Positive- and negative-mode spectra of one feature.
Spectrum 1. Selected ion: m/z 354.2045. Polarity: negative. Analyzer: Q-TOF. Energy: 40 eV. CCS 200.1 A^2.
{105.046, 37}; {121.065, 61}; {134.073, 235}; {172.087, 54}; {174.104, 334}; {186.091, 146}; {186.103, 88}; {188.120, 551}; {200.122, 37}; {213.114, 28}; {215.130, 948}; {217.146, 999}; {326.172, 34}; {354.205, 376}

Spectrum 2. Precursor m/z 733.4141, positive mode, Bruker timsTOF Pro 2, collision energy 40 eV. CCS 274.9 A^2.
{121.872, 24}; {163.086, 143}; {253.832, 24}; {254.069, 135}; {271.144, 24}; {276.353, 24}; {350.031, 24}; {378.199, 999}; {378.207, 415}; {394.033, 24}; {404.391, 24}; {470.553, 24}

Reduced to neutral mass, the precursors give 355.2118 from 354.2045 as [M-H]-, 355.2124 from 733.4141 as [2M+Na]+.
{"formula": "C18H25N7O", "fragments": "from the [M-H]- precursor, 217.146 C12H17N4-, 215.130 C12H15N4-, 188.120 C11H14N3-, 174.104 C10H12N3-, 134.073 C7H8N3-", "smiles": "CCn1nnc(C)c1C(=O)N1CC(c2nc(C3CC3)n[nH]2)C(C2CC2)C1"}
